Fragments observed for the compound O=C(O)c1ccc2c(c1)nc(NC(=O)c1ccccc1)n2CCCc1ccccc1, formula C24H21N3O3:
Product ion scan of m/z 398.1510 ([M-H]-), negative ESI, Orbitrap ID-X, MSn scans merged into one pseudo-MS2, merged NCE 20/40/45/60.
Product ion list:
<pre>
41.998;9 (CNO-)
132.056;3 (C7H6N3-)
145.041;42 (C8H5N2O-)
158.036;96 (C8H4N3O-)
176.046;3 (C8H6N3O2-)
193.077;2
202.025;30 (C9H4N3O3-)
236.082;78 (C14H10N3O-)
280.072;97 (C15H10N3O3-)
354.159;10 (C23H20N3O-)
398.149;100 (C24H20N3O3-)
</pre>
